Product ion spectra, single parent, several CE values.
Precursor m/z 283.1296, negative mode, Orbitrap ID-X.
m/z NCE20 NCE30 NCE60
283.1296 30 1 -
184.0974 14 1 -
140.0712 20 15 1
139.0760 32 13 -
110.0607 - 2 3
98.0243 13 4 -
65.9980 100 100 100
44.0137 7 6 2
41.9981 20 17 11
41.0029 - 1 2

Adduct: [M-H]-
Formula: C13H20N2O5
Smiles: C1COCCC1C(CCO)NC(=O)c1cc(OC)no1
